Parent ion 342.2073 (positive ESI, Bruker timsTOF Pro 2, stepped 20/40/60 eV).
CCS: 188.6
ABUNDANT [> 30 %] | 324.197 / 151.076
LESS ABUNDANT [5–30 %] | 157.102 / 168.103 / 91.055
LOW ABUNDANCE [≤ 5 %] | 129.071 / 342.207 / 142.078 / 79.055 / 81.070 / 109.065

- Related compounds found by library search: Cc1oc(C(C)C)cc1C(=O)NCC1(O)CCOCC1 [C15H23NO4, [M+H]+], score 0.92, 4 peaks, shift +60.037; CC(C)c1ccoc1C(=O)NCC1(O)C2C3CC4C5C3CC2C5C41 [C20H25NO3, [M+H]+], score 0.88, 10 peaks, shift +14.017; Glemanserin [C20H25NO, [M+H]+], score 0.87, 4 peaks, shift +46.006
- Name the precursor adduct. [M+H]+
- Monoisotopic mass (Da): 341.1991
- Candidate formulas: C14H33ClN3O2P (+0.4 ppm), C21H27NO3 (+2.7 ppm), C11H25F2N7O3 (+3.9 ppm), C14H32FN3OS2 (+8.6 ppm), C14H32NO6P (+9.7 ppm); 30 CHNOPSFCl formulas within 10 ppm
- Formula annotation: C21H27NO3
- Note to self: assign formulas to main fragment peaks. 324.197 C21H26NO2+, 168.103 C9H14NO2+, 157.102 C12H13+, 151.076 C9H11O2+, 142.078 C11H10+, 129.071 C10H9+, 91.055 C7H7+
- Structural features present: amide, alcohol, furan
- 2D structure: Cc1oc(C(C)C)cc1C(=O)NCC1(O)C2C3CC4C5C3CC2C5C41
